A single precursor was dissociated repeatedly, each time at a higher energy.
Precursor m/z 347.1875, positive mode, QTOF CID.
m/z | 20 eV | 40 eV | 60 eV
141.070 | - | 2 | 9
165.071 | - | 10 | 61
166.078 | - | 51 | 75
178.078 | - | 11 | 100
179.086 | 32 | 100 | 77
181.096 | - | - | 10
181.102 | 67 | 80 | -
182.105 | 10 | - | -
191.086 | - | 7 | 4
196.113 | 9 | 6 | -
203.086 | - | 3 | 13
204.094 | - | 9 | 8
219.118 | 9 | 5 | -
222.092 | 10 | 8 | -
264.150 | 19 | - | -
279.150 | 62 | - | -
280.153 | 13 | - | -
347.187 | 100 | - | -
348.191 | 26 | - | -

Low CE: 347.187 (C21H23N4O+) most intense. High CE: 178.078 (C14H10+) most intense.
What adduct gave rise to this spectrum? [M+H]+. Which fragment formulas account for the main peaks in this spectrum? 279.150 C18H19N2O+, 264.150 C17H18N3+, 181.102 C14H13+, 179.086 C14H11+, 178.078 C14H10+, 166.078 C13H10+, 165.071 C13H9+. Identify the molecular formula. C21H22N4O. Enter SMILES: N(C(=O)NCc1ccccc1-c1ccc(Cn2ccnc2)cc1)C1CC1.
